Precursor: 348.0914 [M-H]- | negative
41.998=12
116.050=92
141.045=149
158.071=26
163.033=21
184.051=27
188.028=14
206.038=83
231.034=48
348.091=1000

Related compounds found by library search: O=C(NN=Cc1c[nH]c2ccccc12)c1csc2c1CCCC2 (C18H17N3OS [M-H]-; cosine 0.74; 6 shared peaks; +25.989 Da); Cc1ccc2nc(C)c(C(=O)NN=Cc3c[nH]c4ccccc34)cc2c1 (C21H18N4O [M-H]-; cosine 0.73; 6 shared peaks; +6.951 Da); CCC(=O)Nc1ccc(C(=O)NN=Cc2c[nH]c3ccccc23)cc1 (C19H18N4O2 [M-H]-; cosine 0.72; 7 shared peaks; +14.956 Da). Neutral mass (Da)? 349.0997. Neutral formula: C18H15N5OS. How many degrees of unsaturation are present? 14. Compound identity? N'-(1H-indol-3-ylmethylene)-3-(5-methyl-2-thienyl)-1H-pyrazole-5-carbohydrazide. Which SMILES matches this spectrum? Cc1ccc(-c2cc(C(=O)NN=Cc3c[nH]c4ccccc34)n[nH]2)s1. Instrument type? Orbitrap ID-X. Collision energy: 20% (normalized).
